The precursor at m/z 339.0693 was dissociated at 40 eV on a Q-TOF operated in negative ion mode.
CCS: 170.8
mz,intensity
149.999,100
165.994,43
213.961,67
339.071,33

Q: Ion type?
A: [M-H]-
Q: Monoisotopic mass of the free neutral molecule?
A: 340.0761
Q: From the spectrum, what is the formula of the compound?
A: C14H17ClN4O2S
Q: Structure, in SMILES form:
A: O=S(=O)(c1c[nH]c2ncc(Cl)cc12)N1CCC2(CCCN2)C1
